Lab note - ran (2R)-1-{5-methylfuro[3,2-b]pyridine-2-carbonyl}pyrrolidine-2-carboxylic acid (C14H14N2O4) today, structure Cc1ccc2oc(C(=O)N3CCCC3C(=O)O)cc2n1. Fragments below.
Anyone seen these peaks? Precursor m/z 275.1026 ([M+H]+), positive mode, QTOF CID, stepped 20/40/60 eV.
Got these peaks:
77.039: 9
79.055: 7
104.050: 6 [C7H6N+]
106.066: 16 [C7H8N+]
134.061: 51 [C8H8NO+]
162.056: 60 [C9H8NO2+]
231.114: 52 [C13H15N2O2+]
275.103: 100 [C14H15N2O4+]
